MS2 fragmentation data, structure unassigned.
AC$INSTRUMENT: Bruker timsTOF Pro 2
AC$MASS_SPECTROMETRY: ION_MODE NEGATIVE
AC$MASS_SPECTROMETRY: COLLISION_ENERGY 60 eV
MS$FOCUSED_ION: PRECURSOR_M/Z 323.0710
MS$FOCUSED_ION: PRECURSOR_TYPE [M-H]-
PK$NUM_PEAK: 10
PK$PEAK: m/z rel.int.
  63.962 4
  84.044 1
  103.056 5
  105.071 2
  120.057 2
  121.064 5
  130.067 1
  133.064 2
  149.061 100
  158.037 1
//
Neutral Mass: 324.0780
Precursor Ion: C14H15N2O5S-
Fragments: 149.061 C9H9O2-, 103.056 C8H7-, 63.962 O2S-
Formula: C14H16N2O5S
Rdbe: 8
Groups: carboxylic acid; aniline nitrogen; sulfonamide; benzene ring
Smiles: CCc1oncc1NS(=O)(=O)c1cc(C(=O)O)cc(C)c1C
